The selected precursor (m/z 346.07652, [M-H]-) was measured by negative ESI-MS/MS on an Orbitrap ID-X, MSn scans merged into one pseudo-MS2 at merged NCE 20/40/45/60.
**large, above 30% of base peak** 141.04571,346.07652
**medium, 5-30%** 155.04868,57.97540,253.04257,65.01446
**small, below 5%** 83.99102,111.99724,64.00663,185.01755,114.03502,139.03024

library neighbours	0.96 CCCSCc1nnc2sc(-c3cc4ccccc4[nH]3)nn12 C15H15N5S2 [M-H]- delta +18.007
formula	C18H13N5OS
precursor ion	C18H12N5OS-
groups	benzene ring, indole
smiles	c1cccc2[nH]c(-c3nn4c(COc5ccccc5)nnc4s3)cc12
